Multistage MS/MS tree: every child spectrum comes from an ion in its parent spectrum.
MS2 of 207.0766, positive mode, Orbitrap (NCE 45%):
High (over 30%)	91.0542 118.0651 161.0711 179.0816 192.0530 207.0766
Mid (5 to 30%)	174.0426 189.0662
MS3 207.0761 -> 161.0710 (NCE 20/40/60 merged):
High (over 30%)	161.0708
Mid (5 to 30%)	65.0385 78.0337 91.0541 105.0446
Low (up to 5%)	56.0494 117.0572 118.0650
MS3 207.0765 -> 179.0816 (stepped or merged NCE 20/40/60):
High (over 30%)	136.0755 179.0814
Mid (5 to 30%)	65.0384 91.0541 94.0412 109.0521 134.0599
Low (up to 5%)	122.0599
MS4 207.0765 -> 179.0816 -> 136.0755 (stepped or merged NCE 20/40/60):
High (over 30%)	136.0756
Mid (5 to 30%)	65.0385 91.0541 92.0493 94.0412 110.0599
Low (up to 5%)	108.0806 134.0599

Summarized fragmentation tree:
C10H11N2O3+ -(CH2O2)-> C9H9N2O+
C10H11N2O3+ -(CO)-> C9H11N2O2+ -(CHNO)-> C8H10NO+
Which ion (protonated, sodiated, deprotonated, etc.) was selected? [M+H]+. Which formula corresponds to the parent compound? C10H10N2O3. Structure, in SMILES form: O=C(O)c1cccc(N2CCNC2=O)c1. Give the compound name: 3-(2-oxoimidazolidin-1-yl)benzoic acid.
